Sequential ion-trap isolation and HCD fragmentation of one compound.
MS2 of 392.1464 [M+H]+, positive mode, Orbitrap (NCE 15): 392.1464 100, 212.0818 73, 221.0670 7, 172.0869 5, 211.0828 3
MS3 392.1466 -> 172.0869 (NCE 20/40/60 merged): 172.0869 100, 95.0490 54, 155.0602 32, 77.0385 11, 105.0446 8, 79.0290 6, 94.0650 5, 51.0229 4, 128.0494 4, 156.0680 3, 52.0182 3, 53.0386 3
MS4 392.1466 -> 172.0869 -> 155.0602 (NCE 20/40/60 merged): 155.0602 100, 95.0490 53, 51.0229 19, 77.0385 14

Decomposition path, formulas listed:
C19H18N7O3+ -(C9H8N4O3)-> C10H10N3+ -(H3N)-> C10H7N2+
Molecular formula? C19H17N7O3. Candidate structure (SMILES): Cn1c(=O)c2c(ncn2CC(=O)Nc2ccc(-c3ccccc3)nn2)n(C)c1=O.
